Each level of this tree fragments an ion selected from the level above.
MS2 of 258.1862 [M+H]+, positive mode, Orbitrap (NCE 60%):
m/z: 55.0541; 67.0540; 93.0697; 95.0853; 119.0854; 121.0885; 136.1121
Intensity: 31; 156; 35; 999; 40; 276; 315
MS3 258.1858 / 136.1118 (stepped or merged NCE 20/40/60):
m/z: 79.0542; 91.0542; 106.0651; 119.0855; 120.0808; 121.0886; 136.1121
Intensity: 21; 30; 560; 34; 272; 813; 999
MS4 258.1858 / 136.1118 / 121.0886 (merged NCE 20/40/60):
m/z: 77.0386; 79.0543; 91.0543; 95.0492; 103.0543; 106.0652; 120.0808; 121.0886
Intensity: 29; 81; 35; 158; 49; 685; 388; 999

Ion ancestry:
C17H24NO+, minus C8H10O gives C9H14N+, minus CH3 gives C8H11N+
Assigned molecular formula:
C17H23NO
Structure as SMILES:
Cc1cc(C)c(NC(=O)C2CC3CCC2C3)c(C)c1
